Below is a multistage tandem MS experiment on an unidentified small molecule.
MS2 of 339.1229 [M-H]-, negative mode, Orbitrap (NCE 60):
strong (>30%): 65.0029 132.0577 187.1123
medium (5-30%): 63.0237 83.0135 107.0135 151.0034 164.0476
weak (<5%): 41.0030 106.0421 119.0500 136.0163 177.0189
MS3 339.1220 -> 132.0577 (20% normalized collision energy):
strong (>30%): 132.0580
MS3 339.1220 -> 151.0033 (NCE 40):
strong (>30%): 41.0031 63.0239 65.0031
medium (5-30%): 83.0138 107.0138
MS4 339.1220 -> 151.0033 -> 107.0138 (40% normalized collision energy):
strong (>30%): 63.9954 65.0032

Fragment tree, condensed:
C20H19O5- -(C11H11O4)-> C9H8O-
C20H19O5- -(C13H16O)-> C7H3O4- -(CO2)-> C6H3O2-
{"formula": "C20H20O5", "class": "Flavonoids / Flavans", "name": "Licoflavanone", "smiles": "CC(C)=CCc1cc(C2CC(=O)c3c(O)cc(O)cc3O2)ccc1O", "main_family": "Fabaceae"}
